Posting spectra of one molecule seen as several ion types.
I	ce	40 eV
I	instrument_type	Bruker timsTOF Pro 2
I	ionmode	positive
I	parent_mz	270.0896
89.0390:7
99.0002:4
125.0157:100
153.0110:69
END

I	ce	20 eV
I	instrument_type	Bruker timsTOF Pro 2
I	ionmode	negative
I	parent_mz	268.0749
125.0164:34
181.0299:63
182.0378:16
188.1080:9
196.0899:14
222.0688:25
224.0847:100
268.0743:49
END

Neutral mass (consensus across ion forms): 269.0823 from 270.0896 as [M+H]+, 269.0822 from 268.0749 as [M-H]-
{"formula": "C13H16ClNO3", "fragments": "from the [M-H]- precursor, 224.0847 C12H15ClNO-; 222.0688 C12H13ClNO-; 196.0899 C11H15ClN-; 182.0378 C9H9ClNO-; 125.0164 C7H6Cl-", "smiles": "Cc1c(Cl)cccc1C(=O)N(CC(=O)O)C(C)C", "name": "2-[1-(3-chloro-2-methylphenyl)-N-(propan-2-yl)formamido]acetic acid"}
